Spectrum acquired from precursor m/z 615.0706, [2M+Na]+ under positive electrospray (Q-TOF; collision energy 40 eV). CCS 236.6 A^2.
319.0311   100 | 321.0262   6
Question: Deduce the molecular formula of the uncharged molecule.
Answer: C11H12N4O2S2
Question: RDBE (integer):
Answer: 8
